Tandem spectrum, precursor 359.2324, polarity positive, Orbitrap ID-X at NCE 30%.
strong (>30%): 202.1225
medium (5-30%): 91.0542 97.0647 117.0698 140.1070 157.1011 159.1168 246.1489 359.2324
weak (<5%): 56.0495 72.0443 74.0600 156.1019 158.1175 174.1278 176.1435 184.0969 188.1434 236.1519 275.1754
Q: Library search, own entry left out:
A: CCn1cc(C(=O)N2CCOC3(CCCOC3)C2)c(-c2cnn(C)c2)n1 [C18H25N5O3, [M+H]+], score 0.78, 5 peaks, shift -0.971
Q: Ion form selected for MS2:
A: [M+H]+
Q: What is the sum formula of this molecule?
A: C21H30N2O3
Q: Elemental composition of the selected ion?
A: C21H31N2O3+
Q: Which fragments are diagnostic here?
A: 91.0542 = benzyl/tropylium
Q: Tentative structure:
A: O=C(N1CCC(Cc2ccccc2)CC1)N1CCOC2(CCCOC2)C1
